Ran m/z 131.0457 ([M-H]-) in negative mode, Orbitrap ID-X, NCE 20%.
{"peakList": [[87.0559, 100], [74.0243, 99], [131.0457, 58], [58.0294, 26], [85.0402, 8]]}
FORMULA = C4H8N2O3
GROUPS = carboxylic acid, amide, primary amine
SMILES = NCC(=O)NCC(=O)O
NAME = Glycylglycine
